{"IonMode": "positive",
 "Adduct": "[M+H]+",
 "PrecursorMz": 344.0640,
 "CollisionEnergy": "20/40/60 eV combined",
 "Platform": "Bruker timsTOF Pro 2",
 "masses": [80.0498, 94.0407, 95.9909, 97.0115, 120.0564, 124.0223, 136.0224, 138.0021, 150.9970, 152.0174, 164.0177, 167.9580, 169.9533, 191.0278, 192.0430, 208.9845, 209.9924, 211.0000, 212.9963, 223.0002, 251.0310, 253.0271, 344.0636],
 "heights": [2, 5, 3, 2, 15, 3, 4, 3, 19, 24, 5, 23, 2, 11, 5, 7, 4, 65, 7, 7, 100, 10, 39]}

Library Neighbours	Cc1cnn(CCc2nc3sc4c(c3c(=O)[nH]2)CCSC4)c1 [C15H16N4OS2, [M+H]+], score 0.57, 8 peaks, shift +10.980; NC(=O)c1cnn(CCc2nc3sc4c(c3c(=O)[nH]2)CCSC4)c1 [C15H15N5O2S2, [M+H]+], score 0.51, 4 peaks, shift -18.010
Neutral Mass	343.0562
Candidate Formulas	C15H13N5OS2 (+1.7 ppm), C8H17ClF3N3O4S (-3.8 ppm), C13H10N7O3P (-4.5 ppm), C14H17NO5S2 (+5.6 ppm); 103 CHNOPSFCl formulas within 10 ppm
Formula	C15H13N5OS2
Groups	nitrile; thioether; thiophene; pyrazole; pyrimidine
Smiles	s1ccc2nc(SCCn3cc(C#N)cn3)n(CC=C)c(=O)c12
